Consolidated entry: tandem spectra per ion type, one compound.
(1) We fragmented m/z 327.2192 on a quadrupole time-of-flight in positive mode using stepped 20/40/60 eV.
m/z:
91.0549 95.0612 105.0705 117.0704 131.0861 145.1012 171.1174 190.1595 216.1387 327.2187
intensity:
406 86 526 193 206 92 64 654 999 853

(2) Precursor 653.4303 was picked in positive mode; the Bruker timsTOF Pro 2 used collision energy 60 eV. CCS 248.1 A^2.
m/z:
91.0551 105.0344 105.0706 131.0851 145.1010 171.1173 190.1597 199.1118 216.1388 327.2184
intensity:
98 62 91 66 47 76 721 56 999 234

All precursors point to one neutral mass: 326.2119 from 327.2192 as [M+H]+; 326.2115 from 653.4303 as [2M+H]+.
Identify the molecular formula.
C19H26N4O
Main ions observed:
from the [M+H]+ precursor, 216.1387 C14H18NO+; 190.1595 C13H20N+; 131.0861 C10H11+; 105.0705 C8H9+; 91.0549 C7H7+
Structural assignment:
CC1(c2ccccc2)CCCN(C(=O)NCCc2cn[nH]c2)CC1
